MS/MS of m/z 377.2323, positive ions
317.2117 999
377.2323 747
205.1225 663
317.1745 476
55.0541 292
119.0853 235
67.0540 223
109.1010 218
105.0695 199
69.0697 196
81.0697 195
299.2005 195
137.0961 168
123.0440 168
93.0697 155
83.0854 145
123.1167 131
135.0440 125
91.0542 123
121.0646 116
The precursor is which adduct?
[M+H]+
What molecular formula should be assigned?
C22H32O5
Ion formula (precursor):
C22H33O5+
For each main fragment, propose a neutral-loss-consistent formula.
317.2117 C20H29O3+, 317.1745 C19H25O4+, 205.1225 C13H17O2+
Instrument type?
Orbitrap ID-X, MSn scans merged into one pseudo-MS2
Which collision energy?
merged NCE 20/30/40/60
